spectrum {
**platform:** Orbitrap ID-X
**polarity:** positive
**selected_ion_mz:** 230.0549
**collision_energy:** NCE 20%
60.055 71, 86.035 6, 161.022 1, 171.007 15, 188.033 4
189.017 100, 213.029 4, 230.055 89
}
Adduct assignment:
[M+H]+
What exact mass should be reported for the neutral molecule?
229.0479
Which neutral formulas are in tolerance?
C6H8ClN7O (-1.1 ppm), C7H11F3NO2P (-1.4 ppm), C8H11ClF3NO (-2.2 ppm), C9H9F2N3S (-3.9 ppm); 9 CHNOPSFCl formulas within 5 ppm
Formula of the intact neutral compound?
C6H8ClN7O
Which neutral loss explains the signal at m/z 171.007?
CH5N3
Compound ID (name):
Amiloride
Translate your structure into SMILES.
NC(N)=NC(=O)c1nc(Cl)c(N)nc1N
